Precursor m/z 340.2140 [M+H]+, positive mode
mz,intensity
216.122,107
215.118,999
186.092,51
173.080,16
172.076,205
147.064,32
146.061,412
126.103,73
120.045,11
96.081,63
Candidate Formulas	C11H27ClFN9 (+1.5 ppm), C19H25N5O (+2.4 ppm), C15H30FNO6 (+3.0 ppm), C11H29N7O3S (+4.3 ppm), C14H25F4N5 (+6.2 ppm); 21 CHNOPSFCl formulas within 10 ppm
Formula	C19H25N5O
Smiles	CC(C)c1nnc(CN2CCCC(c3nc4ccccc4o3)C2)n1C
Instrument	Bruker timsTOF Pro 2
Collision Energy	40 eV
Ccs	184.3
